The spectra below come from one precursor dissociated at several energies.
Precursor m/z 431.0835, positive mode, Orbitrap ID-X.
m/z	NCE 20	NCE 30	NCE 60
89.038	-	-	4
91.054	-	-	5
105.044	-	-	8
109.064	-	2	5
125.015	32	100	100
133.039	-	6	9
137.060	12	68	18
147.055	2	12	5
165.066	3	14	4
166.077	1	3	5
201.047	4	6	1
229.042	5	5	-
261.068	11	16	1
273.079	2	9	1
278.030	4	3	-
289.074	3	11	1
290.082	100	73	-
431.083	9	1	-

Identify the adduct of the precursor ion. [M+H]+. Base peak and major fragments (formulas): 289.074 C15H14ClN2O2+, 165.066 C8H9N2O2+, 147.055 C8H7N2O+, 137.060 C8H9O2+, 125.015 C7H6Cl+. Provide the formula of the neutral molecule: C21H19ClN2O4S. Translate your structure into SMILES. COc1cccc(C=NNS(=O)(=O)c2ccccc2)c1OCc1cccc(Cl)c1.
